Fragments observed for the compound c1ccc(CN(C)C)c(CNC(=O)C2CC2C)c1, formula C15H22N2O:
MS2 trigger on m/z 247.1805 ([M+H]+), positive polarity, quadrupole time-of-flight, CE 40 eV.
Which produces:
(77.0389,4) <C6H5+>
(83.0496,47) <C5H7O+>
(91.0547,7) <C7H7+>
(93.0707,15) <C7H9+>
(105.0708,29) <C8H9+>
(118.0657,5) <C8H8N+>
(120.0817,100) <C8H10N+>
(148.1129,6) <C10H14N+>
Ion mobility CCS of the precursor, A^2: 158.0
